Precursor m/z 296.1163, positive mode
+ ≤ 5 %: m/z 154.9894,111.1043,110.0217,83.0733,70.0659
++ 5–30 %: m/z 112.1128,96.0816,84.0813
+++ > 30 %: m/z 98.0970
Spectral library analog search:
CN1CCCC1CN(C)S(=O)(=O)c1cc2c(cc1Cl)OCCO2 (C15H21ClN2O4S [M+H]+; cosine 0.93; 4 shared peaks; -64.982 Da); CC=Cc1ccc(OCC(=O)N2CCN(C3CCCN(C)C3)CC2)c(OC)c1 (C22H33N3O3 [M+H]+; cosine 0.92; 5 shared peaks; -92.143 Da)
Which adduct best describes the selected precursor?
[M+H]+
What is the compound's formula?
C10H16F3N5S
What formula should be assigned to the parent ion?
C10H17F3N5S+
Class-specific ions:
84.0813 = tetrahydropyridinium (piperidine type)
Tentative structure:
FC(F)(F)Cn1nnnc1SCCN1CCCCC1
Instrument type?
Bruker timsTOF Pro 2
Energy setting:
60 eV
CCS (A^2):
157.5
